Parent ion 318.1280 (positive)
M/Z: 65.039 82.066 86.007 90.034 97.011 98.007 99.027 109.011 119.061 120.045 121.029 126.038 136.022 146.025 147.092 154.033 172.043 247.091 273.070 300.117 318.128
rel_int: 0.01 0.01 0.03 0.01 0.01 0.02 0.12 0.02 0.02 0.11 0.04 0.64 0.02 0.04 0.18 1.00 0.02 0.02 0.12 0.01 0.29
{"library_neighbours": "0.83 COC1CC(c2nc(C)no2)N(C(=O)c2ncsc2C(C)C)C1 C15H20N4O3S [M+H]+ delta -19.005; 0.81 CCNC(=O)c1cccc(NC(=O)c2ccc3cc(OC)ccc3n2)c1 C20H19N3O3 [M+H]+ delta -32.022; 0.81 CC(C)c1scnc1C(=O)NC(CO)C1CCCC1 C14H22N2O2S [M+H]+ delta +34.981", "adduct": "[M+H]+", "candidate_formulas": "C10H25Cl2N5S (-0.2 ppm), C13H20FN3O3S (-0.7 ppm), C16H19N3O2S (+2.9 ppm), C11H25FNO4PS (-5.9 ppm), C12H23Cl2F2N3 (-9.4 ppm); 50 CHNOPSFCl formulas within 10 ppm", "formula": "C16H19N3O2S", "neutral_losses": "C2H7N (dimethylamine or ethylamine) to 273.070", "groups": "amide; benzene ring; thiazole", "smiles": "CCNC(=O)c1ccc(NC(=O)c2ncsc2C(C)C)cc1", "instrument": "Bruker timsTOF Pro 2", "collision_energy": "stepped 20/40/60 eV", "ccs": "183.9"}
